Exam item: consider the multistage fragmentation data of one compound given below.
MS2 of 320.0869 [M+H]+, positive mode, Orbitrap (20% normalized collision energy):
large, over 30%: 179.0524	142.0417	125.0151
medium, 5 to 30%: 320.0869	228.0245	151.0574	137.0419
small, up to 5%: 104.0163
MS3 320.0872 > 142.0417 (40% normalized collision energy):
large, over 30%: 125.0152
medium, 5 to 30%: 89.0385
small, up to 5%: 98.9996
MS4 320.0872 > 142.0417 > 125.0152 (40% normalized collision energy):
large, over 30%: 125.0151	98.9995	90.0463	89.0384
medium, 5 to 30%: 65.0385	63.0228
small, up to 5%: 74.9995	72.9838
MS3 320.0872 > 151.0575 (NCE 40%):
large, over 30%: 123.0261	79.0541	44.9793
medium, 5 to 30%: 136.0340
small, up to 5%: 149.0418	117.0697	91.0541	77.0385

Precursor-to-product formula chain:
C17H19ClNOS+ -(C10H10OS)-> C7H9ClN+ -(H3N)-> C7H6Cl+
C17H19ClNOS+ -(C8H8ClNO)-> C9H11S+
{"formula": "C17H18ClNOS", "smiles": "C(=O)(CCSc1ccc(C)cc1)NCc1ccccc1Cl"}
